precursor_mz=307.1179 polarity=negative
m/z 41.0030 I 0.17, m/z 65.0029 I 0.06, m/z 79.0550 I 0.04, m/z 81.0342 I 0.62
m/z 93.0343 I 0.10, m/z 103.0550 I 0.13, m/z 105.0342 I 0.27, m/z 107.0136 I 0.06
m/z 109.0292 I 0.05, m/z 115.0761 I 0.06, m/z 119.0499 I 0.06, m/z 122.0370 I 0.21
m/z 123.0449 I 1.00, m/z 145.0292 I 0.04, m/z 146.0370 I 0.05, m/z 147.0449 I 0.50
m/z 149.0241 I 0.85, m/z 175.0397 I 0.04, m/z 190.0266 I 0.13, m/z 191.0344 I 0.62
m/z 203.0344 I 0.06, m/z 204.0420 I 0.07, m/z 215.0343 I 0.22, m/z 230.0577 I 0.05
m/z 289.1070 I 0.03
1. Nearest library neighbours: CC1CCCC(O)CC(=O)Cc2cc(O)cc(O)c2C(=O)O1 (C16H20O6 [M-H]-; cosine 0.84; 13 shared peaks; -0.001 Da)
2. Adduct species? [M-H]-
3. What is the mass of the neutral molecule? 308.1260
4. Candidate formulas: C11H20F4O5 (+1.6 ppm), C16H20O6 (-2.6 ppm), C7H19F3N6O2S (+3.1 ppm), C14H20ClF3N2 (-5.0 ppm); 17 CHNOPSFCl formulas within 5 ppm
5. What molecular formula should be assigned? C16H20O6
6. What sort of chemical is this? Phenylpropanoids and polyketides / Macrolides and analogues
7. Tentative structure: CC1CCCC(O)CC(=O)c2c(O)cc(O)cc2CC(=O)O1
8. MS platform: Orbitrap ID-X
9. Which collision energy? NCE 60%
